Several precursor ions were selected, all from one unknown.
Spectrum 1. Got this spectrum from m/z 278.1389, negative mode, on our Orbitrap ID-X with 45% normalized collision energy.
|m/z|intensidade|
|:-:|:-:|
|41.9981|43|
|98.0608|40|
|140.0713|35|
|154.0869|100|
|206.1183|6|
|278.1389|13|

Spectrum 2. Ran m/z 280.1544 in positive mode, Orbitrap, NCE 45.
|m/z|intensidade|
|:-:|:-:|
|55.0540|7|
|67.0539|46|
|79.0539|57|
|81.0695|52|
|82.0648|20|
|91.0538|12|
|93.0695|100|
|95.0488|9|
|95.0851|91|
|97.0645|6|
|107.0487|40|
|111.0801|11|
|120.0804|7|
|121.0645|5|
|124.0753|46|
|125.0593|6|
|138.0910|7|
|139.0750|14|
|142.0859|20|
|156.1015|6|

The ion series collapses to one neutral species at 279.1462 from 278.1389 as [M-H]-, 279.1471 from 280.1544 as [M+H]+.
Q: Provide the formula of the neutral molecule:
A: C15H21NO4
Q: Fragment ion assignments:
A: from the [M+H]+ precursor, 124.0753 C7H10NO+, 95.0851 C7H11+, 93.0695 C7H9+, 81.0695 C6H9+, 79.0539 C6H7+
Q: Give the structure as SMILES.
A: O=C(NC1CC=CCC1C(=O)O)C1CCC2CC1CO2
